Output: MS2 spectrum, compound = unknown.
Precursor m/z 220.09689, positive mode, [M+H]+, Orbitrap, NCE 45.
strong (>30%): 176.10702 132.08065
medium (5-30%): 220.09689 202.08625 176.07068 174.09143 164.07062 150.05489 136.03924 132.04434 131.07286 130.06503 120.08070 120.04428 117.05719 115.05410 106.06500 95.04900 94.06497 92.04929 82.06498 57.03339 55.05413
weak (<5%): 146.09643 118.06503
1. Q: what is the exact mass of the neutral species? 219.0895
2. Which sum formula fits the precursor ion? C12H14NO3+
3. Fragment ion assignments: 176.10702 C11H14NO+, 176.07068 C10H10NO2+, 132.08065 C9H10N+, 117.05719 C8H7N+, 106.06500 C7H8N+
4. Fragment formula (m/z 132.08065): C9H10N+
5. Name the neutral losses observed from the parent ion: CO2 (carbon dioxide) to 176.10702
6. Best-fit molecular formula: C12H13NO3
7. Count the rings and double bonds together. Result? 7
8. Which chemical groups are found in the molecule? carboxylic acid; lactam; benzene ring
9. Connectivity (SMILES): O=C(O)c1ccc(N2CCCCC2=O)cc1
